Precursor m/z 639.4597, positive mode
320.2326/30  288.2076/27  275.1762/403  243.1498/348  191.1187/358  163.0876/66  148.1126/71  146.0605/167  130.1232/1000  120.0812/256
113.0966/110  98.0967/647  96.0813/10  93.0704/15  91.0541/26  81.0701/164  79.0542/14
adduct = [2M+H]+
neutral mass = 319.2260
formula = C18H29N3O2
smiles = COC1CCCCC1NC(=O)NCc1ccc(CN(C)C)cc1
instrument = Bruker timsTOF Pro 2
collision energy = 60 eV
ccs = 257.4
